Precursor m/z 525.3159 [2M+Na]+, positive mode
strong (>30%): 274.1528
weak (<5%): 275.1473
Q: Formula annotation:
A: C13H21N3O2
Q: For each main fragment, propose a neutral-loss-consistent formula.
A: 274.1528 C13H21N3NaO2+
Q: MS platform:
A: Bruker timsTOF Pro 2
Q: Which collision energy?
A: 60 eV
Q: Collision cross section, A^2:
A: 243.5
